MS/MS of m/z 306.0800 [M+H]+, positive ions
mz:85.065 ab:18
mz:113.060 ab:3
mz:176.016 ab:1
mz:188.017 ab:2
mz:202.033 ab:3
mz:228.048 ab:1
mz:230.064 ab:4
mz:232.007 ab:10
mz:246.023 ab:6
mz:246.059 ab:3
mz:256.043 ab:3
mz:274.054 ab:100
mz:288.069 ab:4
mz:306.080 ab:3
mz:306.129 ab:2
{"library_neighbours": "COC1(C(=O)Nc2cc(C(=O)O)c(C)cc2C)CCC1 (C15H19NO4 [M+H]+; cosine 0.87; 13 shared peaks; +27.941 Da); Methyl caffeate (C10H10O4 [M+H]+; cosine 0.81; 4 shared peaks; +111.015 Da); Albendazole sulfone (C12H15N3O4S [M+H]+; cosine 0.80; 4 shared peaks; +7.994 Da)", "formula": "C15H15NO4S", "fragments": "288.069 C15H14NO3S+, 274.054 C14H12NO3S+, 246.023 C12H8NO3S+, 232.007 C11H6NO3S+, 85.065 C5H9O+", "smiles": "COC1(C(=O)Nc2ccc3sc(C(=O)O)cc3c2)CCC1", "instrument": "Bruker timsTOF Pro 2", "collision_energy": "20 eV", "ccs": "172.9"}
